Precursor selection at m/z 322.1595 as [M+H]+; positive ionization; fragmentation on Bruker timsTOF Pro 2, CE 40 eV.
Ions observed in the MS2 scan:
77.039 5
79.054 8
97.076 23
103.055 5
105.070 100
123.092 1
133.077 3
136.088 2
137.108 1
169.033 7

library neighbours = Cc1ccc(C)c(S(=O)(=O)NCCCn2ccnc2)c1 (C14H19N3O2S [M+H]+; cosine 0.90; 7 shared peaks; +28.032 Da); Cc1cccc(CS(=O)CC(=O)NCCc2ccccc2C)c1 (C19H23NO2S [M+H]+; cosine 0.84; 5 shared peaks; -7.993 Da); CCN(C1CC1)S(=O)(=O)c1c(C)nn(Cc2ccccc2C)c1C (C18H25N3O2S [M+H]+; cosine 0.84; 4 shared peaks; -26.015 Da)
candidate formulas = C16H23N3O2S (+3.5 ppm), C13H27N3O2S2 (-7.0 ppm), C11H23F4N3OS (+7.6 ppm); 33 CHNOPSFCl formulas within 10 ppm
formula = C16H23N3O2S
groups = sulfonamide, benzene ring, pyrazole
smiles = Cc1cc(C)n(C(C)CNS(=O)(=O)c2ccc(C)c(C)c2)n1
name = N-[2-(3,5-Dimethyl-pyrazol-1-yl)-propyl]-3,4-dimethyl-benzenesulfonamide
